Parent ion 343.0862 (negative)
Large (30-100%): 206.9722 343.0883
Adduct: [M+Cl]-. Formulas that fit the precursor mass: C13H19F3N2OS (-0.7 ppm), C18H16N2O3 (+2.3 ppm), C10H17F5N2O3 (+2.8 ppm), C6H16F4N8S (+4.3 ppm), C10H20N4O5S (+4.4 ppm); 23 CHNOPSFCl formulas within 5 ppm. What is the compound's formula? C18H16N2O3. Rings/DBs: 12. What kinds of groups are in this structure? amide, benzene ring. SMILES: Cc1oncc1CNC(=O)c1ccc(Oc2ccccc2)cc1. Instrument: Orbitrap ID-X. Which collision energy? NCE 20.
